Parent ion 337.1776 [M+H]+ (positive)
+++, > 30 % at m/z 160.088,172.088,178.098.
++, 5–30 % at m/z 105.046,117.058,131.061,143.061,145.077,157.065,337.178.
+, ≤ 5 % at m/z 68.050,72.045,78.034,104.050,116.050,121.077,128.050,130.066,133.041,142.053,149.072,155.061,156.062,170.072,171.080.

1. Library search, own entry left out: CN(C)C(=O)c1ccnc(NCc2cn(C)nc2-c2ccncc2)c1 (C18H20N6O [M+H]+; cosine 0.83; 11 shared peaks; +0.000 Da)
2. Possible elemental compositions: C18H20N6O (+1.4 ppm), C20H29ClS (+7.4 ppm), C18H25FN2OS (+9.4 ppm), C16H30Cl2N2O (-9.5 ppm); 41 CHNOPSFCl formulas within 10 ppm
3. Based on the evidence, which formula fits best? C18H20N6O
4. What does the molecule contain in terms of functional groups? amide; pyridine; pyrazole
5. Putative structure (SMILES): CN(C)C(=O)c1ccnc(NCc2cn(C)nc2-c2cccnc2)c1
6. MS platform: Bruker timsTOF Pro 2
7. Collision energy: 20/40/60 eV combined
8. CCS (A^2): 176.2
